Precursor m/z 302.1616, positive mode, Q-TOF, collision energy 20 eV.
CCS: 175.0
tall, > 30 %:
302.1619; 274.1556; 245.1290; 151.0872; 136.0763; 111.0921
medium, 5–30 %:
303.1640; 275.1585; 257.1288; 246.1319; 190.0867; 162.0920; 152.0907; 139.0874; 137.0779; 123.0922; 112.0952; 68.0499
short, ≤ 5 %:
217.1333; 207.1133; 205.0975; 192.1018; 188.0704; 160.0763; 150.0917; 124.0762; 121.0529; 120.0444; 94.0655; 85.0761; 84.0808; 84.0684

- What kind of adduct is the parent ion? [M+H]+
- Give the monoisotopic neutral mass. 301.1539
- Provide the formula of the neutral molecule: C15H19N5O2
- Ring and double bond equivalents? 9
- Best-matching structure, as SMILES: COc1ccccc1N1CCC(n2cc(CCN)nn2)C1=O
- Common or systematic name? 3-[4-(2-aminoethyl)-1H-1,2,3-triazol-1-yl]-1-(2-methoxyphenyl)pyrrolidin-2-one
